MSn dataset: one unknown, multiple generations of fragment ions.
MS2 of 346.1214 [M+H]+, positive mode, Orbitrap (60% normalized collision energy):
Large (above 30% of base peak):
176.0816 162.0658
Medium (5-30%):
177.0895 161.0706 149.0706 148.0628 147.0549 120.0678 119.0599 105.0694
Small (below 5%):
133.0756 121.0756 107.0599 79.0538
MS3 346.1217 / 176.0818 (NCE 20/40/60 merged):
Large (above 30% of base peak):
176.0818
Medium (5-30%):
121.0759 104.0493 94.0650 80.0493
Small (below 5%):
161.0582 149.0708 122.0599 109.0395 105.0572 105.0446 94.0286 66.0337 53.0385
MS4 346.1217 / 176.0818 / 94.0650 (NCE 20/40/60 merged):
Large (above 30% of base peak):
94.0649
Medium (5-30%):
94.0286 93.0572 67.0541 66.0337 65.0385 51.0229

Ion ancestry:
C17H20N3O3S+, minus C8H10O2S gives C9H10N3O+
{"formula": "C17H19N3O3S", "smiles": "Cc1cccc(CS(=O)(=O)NCc2ccc(-c3ccnn3C)o2)c1"}
